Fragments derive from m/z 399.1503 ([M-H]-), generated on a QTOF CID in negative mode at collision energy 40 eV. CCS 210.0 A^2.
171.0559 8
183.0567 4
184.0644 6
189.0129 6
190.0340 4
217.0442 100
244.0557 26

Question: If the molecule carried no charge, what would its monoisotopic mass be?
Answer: 400.1569
Question: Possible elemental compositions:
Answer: C20H24N4O3S (+1.7 ppm), C12H28N6O5S2 (+3.3 ppm), C13H25FN4O9 (-7.4 ppm); 131 CHNOPSFCl formulas within 10 ppm
Question: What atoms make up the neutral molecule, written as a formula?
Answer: C20H24N4O3S
Question: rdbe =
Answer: 11
Question: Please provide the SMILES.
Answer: CC(CC1CCOC1)NC(=O)Nc1nc(-c2ccc3c(c2)CCC(=O)N3)cs1
Question: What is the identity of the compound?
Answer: 1-[4-(2-oxo-1,2,3,4-tetrahydroquinolin-6-yl)-1,3-thiazol-2-yl]-3-[1-(oxolan-3-yl)propan-2-yl]urea
